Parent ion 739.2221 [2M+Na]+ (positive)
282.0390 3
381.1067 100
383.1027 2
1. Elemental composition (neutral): C16H20F2N2O3S
2. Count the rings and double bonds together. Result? 7
3. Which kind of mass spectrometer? Bruker timsTOF Pro 2
4. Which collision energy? 60 eV
5. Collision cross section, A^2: 262.3
